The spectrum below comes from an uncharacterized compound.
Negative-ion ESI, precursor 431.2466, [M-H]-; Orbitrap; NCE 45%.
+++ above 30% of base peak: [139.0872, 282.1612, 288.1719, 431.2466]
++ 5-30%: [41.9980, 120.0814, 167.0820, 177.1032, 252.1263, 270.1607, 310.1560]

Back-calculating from [M-H]-, 431.2466 + 1.0073 yields a neutral mass of 432.2539 Da.
Of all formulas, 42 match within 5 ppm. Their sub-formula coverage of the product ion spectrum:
C23H33FN4O3 +0.5 ppm, 100%
C26H32N4O2 +3.1 ppm, 100%
C16H30F2N10O2 +4.0 ppm, 100%
Candidate C26H32N4O2 preferred (+3.1 ppm, RDBE 13); candidates such as C23H33FN4O3 achieve the same coverage only with more heteroatom kinds.
Sub-formulas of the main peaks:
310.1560 C18H20N3O2-, loss of C8H11N
288.1719 C16H22N3O2-, loss of C10H9N
282.1612 C17H20N3O-, loss of C9H11NO
270.1607 C16H20N3O-, loss of C10H11NO
167.0820 C8H11N2O2-, loss of C18H20N2
139.0872 C7H11N2O-, loss of C19H20N2O
120.0814 C8H10N-, loss of C18H21N3O2
Proposed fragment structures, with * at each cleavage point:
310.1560 *C(=O)CN1CCC(C(=O)NCCc2c[nH]c3ccccc23)CC1
288.1719 *NC(=O)C1CCN(CC(=O)Nc2cc(C)cc(C)c2)CC1
282.1612 *CN1CCC(C(=O)NCCc2c[nH]c3ccccc23)CC1
270.1607 *N1CCC(C(=O)NCCc2c[nH]c3ccccc23)CC1
Candidate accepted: Cc1cc(C)cc(NC(=O)CN2CCC(C(=O)NCCc3c[nH]c4ccccc34)CC2)c1, C26H32N4O2.
